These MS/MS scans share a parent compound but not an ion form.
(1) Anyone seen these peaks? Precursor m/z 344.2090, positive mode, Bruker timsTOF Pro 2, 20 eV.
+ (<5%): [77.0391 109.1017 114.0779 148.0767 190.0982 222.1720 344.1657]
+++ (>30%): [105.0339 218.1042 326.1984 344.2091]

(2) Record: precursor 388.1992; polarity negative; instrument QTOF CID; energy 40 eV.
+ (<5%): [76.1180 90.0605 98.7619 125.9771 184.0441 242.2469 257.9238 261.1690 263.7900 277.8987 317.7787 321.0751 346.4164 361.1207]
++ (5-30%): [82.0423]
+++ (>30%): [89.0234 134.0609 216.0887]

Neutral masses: 343.2017 from 344.2090 as [M+H]+, 343.2010 from 388.1992 as [M+HCOO]-.
Empirical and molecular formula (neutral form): C18H25N5O2. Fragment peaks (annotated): from the [M+HCOO]- precursor, 216.0887 C10H10N5O-, 134.0609 C8H8NO-, 82.0423 C3H4N3-. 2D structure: CC1CCC(O)(Cn2nnc(CN(C)C(=O)c3ccccc3)n2)CC1. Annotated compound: N-({2-[(1-hydroxy-4-methylcyclohexyl)methyl]-2H-1,2,3,4-tetrazol-5-yl}methyl)-N-methylbenzamide.
